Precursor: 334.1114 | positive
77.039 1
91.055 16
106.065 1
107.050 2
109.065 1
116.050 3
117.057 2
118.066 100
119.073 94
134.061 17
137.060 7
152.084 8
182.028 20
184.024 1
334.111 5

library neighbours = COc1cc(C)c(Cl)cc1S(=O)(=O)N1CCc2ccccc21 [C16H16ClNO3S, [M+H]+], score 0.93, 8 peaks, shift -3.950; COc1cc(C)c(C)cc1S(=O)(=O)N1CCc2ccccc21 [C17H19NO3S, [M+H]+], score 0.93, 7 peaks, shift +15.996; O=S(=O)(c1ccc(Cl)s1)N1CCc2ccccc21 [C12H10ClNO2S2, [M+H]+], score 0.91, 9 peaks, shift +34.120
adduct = [M+H]+
neutral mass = 333.1035
formula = C17H19NO4S
precursor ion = C17H20NO4S+
fragments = 182.028 C8H8NO2S+; 119.073 C8H9N+; 118.066 C8H8N+
diagnostic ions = 91.055 = benzyl/tropylium
smiles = COc1cc(S(=O)(=O)N2CCc3ccccc32)c(OC)cc1C
instrument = Bruker timsTOF Pro 2
collision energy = stepped 20/40/60 eV
ccs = 176.2
